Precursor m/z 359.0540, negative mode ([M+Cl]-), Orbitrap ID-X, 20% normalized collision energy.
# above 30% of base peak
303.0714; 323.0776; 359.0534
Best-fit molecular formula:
C14H14F2N4OS
Propose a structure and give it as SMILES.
O=C(NC1CN(c2ncnc3ccsc23)C1)C1CC(F)(F)C1
